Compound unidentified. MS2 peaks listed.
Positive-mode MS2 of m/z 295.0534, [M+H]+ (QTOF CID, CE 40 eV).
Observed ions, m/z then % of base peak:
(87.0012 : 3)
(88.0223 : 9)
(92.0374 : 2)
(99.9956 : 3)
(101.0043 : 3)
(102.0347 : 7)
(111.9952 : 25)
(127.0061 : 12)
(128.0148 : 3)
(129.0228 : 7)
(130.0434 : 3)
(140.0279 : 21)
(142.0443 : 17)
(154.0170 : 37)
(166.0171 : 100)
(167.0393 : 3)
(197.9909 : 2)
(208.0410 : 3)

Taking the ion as [M+H]+, the neutral mass is 295.0534 - 1.0073 = 294.0461 Da.
Got 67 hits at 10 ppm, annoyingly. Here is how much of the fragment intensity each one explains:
C11H11ClN6S +2.3 ppm, 100%
C9H10N8S2 -2.9 ppm, 100%
C13H11FN2O3S -4.5 ppm, 100%
Fragments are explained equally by C11H11ClN6S and C9H10N8S2; identified formula C11H11ClN6S (+2.3 ppm, RDBE 9).
The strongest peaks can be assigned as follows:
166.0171 C7H5ClN3+, loss of C4H7N3S
154.0170 C6H5ClN3+, loss of C5H7N3S
142.0443 C5H8N3S+, loss of C6H4ClN3
140.0279 C5H6N3S+, loss of C6H6ClN3
101.0043 C2H3N3S+, loss of C9H9ClN3
Structural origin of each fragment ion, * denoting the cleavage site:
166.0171 *Cc1nnc2ccc(Cl)cn12
154.0170 *c1nnc2ccc(Cl)cn12
142.0443 *CNc1nc(CC)ns1
140.0279 *CNc1nc(CC)ns1
So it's CCc1nsc(NCc2nnc3ccc(Cl)cn23)n1, which fits C11H11ClN6S.
